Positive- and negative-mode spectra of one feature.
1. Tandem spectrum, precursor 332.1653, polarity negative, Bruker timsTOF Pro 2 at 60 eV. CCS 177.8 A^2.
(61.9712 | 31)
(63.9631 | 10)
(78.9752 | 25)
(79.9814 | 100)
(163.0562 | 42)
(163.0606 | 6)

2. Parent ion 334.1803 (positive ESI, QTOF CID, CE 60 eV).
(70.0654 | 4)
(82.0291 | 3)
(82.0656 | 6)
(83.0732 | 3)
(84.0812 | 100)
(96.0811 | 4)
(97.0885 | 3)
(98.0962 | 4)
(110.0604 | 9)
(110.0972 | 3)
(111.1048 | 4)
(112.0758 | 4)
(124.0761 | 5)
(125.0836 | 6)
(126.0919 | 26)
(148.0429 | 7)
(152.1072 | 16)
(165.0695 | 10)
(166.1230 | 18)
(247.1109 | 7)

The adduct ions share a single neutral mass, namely 333.1726 from 332.1653 as [M-H]-, 333.1730 from 334.1803 as [M+H]+.
Q: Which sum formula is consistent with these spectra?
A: C14H27N3O4S
Q: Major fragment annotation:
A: from the [M-H]- precursor, 79.9814 H2NO2S-; 78.9752 HNO2S-; 63.9631 O2S-; 61.9712 NOS-
Q: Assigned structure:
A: NS(=O)(=O)C1CCCN(C(=O)CCCCN2CCOCC2)C1
